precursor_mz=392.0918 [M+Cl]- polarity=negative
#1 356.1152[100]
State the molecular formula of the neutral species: C20H15N5O2. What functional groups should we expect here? amide, benzene ring, pyridine. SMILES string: O=C(Nc1ccccc1)c1cccc(C(=O)Nc2ccc3nncn3c2)c1. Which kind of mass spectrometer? Orbitrap ID-X. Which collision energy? NCE 20.
